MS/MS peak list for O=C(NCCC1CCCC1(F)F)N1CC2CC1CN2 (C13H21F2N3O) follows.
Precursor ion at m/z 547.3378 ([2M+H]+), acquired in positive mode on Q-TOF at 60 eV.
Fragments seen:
+ (≤ 5 %): 98.061	110.098
++ (5–30 %): 80.050	82.066
+++ (> 30 %): 99.092	125.071
CCS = 229.8
